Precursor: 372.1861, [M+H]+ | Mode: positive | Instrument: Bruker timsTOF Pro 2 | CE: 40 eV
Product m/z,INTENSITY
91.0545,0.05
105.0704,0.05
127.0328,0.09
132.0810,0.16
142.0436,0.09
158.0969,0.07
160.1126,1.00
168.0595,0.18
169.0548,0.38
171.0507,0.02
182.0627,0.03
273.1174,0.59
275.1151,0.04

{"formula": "C19H25N5OS", "fragments": "273.1174 C14H17N4S+; 169.0548 C6H9N4S+; 160.1126 C11H14N+", "diagnostic_ions": "91.0545 = benzyl/tropylium", "groups": "amide, tertiary amine, benzene ring, piperazine, pyrrolidine", "smiles": "Cc1nsc(N2CCN(C(C(=O)N3CCCC3)c3ccccc3)CC2)n1"}
